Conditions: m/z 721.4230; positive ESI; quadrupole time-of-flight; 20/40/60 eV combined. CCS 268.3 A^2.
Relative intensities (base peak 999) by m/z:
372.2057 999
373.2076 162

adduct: [2M+Na]+
formula: C22H27N3O
